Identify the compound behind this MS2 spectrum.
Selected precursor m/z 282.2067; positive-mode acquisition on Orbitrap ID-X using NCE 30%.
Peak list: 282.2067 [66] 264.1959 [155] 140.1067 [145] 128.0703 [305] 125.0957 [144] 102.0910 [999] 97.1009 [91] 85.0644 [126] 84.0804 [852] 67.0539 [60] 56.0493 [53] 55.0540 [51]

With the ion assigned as [M+H]+, the free molecule has mass 282.2067 - 1.0073 = 281.1994.
Within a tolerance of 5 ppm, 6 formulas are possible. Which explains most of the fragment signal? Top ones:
C16H27NO3 +1.2 ppm, 100%
C9H27N7OS -1.3 ppm, 78%
C14H29F2NS +1.9 ppm, 35%
C13H28FNO4 -2.9 ppm, 39%
C10H28N5O2P +4.8 ppm, 73%
Alternative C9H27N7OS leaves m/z 128.0703 unexplained; C16H27NO3 annotates it as C6H10NO2+.
Formula C16H27NO3 matches the most product ion signal (+1.2 ppm, 4 rings plus double bonds).
Consistent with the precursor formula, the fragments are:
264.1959 C16H26NO2+, loss of water (H2O)
140.1067 C8H14NO+, loss of C8H14O2
128.0703 C6H10NO2+, loss of C10H18O
125.0957 C8H13O+, loss of C8H15NO2
102.0910 C5H12NO+, loss of C11H16O2
85.0644 C5H9O+, loss of C11H19NO2
84.0804 C5H10N+, loss of C11H18O3
Everything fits CC=CCCCCC(=O)C(C)C(=O)N1CCCC1CO, a C16H27NO3 molecule.
Origin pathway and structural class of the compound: Alkaloids / Ornithine alkaloids / Pyrrolidine alkaloids
